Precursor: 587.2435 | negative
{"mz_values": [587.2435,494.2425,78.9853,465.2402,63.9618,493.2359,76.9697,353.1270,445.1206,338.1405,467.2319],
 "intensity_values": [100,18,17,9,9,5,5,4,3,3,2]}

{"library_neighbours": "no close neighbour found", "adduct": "[M-H]-", "formula": "C28H37FN6O5S", "fragments": "493.2359 C26H30FN6O3-; 78.9853 CH3O2S-; 76.9697 CHO2S-; 63.9618 O2S-", "groups": "alcohol; methoxy; tertiary amine; sulfonamide; benzene ring; pyridine; piperidine", "name": "linperlisib", "smiles": "COc1ncc(-c2nc(N3CCOCC3)nc3c(CN4CCC(C(C)(C)O)CC4)cc(F)cc23)cc1NS(C)(=O)=O", "instrument": "Orbitrap ID-X", "collision_energy": "stepped or merged NCE 20/60"}
